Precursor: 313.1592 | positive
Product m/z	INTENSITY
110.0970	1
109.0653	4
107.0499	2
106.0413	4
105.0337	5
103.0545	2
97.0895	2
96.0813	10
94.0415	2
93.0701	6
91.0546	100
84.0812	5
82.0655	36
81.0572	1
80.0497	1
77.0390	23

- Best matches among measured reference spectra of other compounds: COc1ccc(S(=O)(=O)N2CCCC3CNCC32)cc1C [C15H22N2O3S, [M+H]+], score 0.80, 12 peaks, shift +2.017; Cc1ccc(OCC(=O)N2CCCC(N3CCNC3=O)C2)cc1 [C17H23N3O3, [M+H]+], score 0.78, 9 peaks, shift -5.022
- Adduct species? [M+H]+
- Which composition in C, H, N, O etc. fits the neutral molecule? C15H24N2O3S
- Assign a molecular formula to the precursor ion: C15H25N2O3S+
- Marker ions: 84.0812 = tetrahydropyridinium (piperidine type); 77.0390 = phenyl
- Predicted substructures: methoxy, secondary amine, sulfonamide, benzene ring, piperidine
- Structure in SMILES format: CNCC1CCCN(S(=O)(=O)c2cc(C)ccc2OC)C1
- Instrument: Bruker timsTOF Pro 2
- Collision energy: 60 eV
